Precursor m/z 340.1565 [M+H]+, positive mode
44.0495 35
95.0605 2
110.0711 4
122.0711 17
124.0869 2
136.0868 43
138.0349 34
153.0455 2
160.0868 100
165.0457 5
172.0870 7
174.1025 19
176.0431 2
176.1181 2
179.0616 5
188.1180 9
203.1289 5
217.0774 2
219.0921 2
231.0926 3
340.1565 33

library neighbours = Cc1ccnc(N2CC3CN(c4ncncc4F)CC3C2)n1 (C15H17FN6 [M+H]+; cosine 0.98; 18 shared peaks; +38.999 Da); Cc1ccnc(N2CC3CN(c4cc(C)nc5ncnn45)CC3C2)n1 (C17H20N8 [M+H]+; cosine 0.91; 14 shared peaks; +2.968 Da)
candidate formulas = C18H18FN5O (-0.9 ppm), C10H20ClF2N9 (-1.8 ppm), C13H21N7O2S (+4.4 ppm); 20 CHNOPSFCl formulas within 5 ppm
formula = C18H18FN5O
rdbe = 12
smiles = c1c(F)ccc2nc(N3CC4CN(c5nccc(C)n5)CC4C3)oc12
instrument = Orbitrap ID-X
collision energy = 45% (normalized)
